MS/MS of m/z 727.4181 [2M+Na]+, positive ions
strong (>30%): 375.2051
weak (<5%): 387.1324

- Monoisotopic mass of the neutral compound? 352.2151
- What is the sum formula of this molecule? C22H28N2O2
- Assign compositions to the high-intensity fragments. 375.2051 C22H28N2NaO2+
- MS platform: Bruker timsTOF Pro 2
- Which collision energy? stepped 20/40/60 eV
- CCS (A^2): 258.4
